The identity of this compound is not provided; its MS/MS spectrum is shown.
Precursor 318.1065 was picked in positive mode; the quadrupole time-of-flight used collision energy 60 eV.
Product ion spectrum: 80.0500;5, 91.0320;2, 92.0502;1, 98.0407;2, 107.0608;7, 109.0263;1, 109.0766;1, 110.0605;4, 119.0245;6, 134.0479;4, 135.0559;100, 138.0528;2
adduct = [M+H]+
formula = C13H14F3N3O3
smiles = Cc1cnccc1NC(=O)N1CC(C(=O)O)C(C(F)(F)F)C1
